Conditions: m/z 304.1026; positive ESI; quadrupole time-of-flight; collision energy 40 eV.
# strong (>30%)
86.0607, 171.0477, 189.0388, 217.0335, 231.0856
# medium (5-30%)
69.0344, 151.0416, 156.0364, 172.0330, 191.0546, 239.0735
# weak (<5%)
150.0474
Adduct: [M+H]+
Formula: C11H12F3N5O2
Smiles: Cn1cc(-c2noc(C(C)(C)C(N)=O)n2)c(C(F)(F)F)n1
